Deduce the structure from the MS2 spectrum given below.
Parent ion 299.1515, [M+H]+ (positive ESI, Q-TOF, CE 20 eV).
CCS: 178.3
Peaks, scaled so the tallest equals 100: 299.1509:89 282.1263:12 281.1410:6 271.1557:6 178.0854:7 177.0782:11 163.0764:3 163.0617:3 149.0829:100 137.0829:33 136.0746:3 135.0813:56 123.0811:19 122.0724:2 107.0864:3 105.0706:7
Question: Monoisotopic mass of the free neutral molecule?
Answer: 298.1430
Question: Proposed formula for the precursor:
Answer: C16H19N4O2+
Question: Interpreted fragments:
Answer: 149.0829 C7H9N4+, 137.0829 C6H9N4+, 135.0813 C9H11O+
Question: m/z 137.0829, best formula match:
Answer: C6H9N4+
Question: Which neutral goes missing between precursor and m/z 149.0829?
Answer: C9H10O2
Question: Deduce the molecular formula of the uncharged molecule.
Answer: C16H18N4O2
Question: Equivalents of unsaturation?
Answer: 10
Question: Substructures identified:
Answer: amide, nitrile, benzene ring, pyrazole
Question: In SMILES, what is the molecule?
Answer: Cc1cc(C)cc(OCC(=O)Nc2c(C#N)c(C)nn2C)c1
